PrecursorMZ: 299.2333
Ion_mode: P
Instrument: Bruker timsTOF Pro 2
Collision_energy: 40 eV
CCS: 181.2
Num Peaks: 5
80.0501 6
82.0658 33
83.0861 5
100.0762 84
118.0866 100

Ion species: [M+H]+. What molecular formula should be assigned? C16H30N2O3. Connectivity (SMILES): CC(C)C1CCCC(NC(=O)N2CC(O)CC2CO)CC1.
